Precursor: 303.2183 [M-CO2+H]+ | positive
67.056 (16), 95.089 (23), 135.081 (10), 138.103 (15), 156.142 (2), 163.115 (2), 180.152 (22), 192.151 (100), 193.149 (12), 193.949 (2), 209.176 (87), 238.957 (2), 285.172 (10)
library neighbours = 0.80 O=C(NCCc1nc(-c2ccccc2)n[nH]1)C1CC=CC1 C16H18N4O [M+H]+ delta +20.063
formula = C18H26N4O3
smiles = CC(C)c1nc(CC2CCN(C(=O)C3(C(=O)O)CC=CC3)CC2)n[nH]1
instrument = Bruker timsTOF Pro 2
collision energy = 40 eV
ccs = 174.2
